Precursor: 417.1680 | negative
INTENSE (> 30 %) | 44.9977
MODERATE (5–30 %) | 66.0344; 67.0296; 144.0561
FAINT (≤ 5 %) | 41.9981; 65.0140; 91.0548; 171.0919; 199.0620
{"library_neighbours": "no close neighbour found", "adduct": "[M+HCOO]-", "formula": "C21H20N6O", "precursor_ion": "C22H21N6O3-", "smiles": "Cc1c(C(=O)NCc2ccc(-n3ccnc3)nc2)cnn1Cc1ccccc1", "instrument": "Orbitrap ID-X", "collision_energy": "60% (normalized)"}
